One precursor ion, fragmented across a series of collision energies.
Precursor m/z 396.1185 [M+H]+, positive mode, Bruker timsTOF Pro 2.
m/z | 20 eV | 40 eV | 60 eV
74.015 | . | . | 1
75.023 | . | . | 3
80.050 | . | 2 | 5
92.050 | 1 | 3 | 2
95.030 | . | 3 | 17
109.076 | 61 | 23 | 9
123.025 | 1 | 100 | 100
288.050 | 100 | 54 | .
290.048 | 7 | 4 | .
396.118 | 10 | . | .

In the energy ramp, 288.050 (C15H11FNO2S+) starts as the base peak and 123.025 (C7H4FO+) ends as it.
- Identify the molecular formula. C21H18FN3O2S
- Structure, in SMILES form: O=C(Nc1sc2c(c1C(=O)NCc1cccnc1)CCC2)c1ccccc1F
